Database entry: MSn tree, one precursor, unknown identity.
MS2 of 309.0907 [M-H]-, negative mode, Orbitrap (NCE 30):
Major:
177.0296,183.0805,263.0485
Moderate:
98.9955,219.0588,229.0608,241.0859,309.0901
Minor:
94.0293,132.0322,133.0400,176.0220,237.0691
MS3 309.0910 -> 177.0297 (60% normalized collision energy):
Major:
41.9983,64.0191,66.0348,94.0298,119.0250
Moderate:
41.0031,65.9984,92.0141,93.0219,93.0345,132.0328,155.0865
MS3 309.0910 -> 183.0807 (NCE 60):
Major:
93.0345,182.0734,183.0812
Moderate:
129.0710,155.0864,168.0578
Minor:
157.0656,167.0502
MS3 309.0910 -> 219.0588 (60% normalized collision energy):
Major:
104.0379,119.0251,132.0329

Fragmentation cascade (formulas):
C14H17N2O4S- -(C6H12OS)-> C8H5N2O3-
C14H17N2O4S- -(C3H6O3)-> C11H11N2OS-
Neutral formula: C14H18N2O4S. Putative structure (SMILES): O=C(CNC(=O)c1ccnc(OC2CCSC2)c1)OCC.
